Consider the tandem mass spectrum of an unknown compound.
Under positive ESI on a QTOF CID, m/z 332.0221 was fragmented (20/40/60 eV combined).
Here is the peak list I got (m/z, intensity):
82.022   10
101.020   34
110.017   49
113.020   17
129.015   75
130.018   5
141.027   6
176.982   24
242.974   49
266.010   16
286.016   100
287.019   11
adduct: [M+H]+
neutral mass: 331.0138
precursor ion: C10H10F4NO5S+
formula: C10H9F4NO5S
rdbe: 5
smiles: CC(NS(=O)(=O)c1c(F)cccc1OC(F)(F)F)C(=O)O
name: 2-[2-fluoro-6-(trifluoromethoxy)benzenesulfonamido]propanoic acid
